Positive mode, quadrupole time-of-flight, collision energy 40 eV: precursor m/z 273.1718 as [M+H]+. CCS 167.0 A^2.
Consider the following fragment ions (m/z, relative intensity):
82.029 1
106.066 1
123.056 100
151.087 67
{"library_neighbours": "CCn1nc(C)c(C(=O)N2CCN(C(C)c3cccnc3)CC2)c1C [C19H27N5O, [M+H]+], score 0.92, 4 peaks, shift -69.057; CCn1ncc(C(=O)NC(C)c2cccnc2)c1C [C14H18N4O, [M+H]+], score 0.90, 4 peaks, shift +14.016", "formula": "C15H20N4O", "fragments": "151.087 C8H11N2O+, 123.056 C6H7N2O+", "smiles": "CCn1nc(C)c(C(=O)NC(C)c2ccccn2)c1C", "name": "1-ethyl-3,5-dimethyl-N-[1-(pyridin-2-yl)ethyl]-1H-pyrazole-4-carboxamide"}
